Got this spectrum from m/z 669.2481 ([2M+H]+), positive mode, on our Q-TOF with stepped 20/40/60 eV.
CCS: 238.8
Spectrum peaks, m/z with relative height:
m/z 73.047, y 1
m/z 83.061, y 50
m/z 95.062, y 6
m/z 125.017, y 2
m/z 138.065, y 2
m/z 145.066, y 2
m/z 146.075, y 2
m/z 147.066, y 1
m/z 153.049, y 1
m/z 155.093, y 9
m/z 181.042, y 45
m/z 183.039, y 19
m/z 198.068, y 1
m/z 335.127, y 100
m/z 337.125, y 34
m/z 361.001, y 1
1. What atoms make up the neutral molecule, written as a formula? C16H19ClN4O2
2. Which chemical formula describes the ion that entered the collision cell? C32H39Cl2N8O4+
3. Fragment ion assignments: 335.127 C16H20ClN4O2+; 155.093 C6H11N4O+; 95.062 C5H7N2+; 83.061 C4H7N2+
4. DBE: 9
5. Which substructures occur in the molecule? urea; benzene ring; pyrazole; aryl chloride
6. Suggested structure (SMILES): n1cc(CNC(=O)NC2CCCOc3cc(Cl)ccc32)cn1C
